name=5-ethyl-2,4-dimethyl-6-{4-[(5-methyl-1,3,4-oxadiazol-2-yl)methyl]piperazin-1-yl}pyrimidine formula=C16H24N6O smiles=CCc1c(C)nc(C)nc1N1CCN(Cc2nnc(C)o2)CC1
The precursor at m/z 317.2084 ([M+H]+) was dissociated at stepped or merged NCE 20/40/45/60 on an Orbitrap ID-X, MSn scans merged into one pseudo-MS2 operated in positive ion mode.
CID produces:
| m/z | rel. int. | ion |
|---|---|---|
| 94.0650 | 7 |  |
| 106.0524 | 8 | C6H6N2+ |
| 119.0602 | 6 | C7H7N2+ |
| 121.0759 | 7 | C7H9N2+ |
| 152.1180 | 21 | C8H14N3+ |
| 162.1024 | 25 | C9H12N3+ |
| 163.1103 | 19 | C9H13N3+ |
| 176.1182 | 17 | C10H14N3+ |
| 178.1338 | 100 | C10H16N3+ |
| 204.1495 | 27 | C12H18N3+ |
| 233.1761 | 27 | C13H21N4+ |
| 317.2083 | 36 | C16H25N6O+ |
